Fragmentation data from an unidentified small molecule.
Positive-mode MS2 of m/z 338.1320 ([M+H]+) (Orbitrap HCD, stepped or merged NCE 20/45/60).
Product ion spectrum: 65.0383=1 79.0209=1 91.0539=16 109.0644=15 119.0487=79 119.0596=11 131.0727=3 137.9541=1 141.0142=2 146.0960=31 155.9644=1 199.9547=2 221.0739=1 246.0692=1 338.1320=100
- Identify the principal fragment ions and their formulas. 119.0487 C8H7O+, 91.0539 C7H7+
- Precursor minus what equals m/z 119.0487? C11H13N3S
- What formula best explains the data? C19H19N3OS
- SMILES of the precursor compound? Cc1cccc(C(=O)Nc2nnc(-c3c(C)cc(C)cc3C)s2)c1
